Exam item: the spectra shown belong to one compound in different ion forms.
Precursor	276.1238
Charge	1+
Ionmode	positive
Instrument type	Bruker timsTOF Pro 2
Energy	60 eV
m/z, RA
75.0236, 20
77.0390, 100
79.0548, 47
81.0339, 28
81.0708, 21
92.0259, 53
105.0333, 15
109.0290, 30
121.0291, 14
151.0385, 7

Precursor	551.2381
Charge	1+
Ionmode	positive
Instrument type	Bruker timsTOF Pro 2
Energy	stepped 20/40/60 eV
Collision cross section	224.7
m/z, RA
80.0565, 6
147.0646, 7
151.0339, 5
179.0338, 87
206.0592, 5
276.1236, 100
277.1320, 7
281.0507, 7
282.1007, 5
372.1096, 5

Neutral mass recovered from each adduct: 275.1165 from 276.1238 as [M+H]+; 275.1154 from 551.2381 as [2M+H]+.
1. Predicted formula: C15H17NO4
2. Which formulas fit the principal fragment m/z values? from the [2M+H]+ precursor, 276.1236 C15H18NO4+
3. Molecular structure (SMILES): O=C(O)COc1cccc(C(=O)NCC2CC=CC2)c1
